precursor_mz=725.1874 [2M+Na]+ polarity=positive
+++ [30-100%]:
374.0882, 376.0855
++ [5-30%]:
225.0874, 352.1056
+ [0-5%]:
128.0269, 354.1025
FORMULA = C16H18ClN3O4
FRAGMENTS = 225.0874 C10H13N2O4+
GROUPS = amide; imide; urea; benzene ring; aryl chloride
SMILES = CCCCN1C(=O)C(=O)N(CCC(=O)Nc2ccccc2Cl)C1=O
NAME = 3-(3-butyl-2,4,5-trioxoimidazolidin-1-yl)-N-(2-chlorophenyl)propanamide
INSTRUMENT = Bruker timsTOF Pro 2
COLLISION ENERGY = stepped 20/40/60 eV
CCS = 251.6
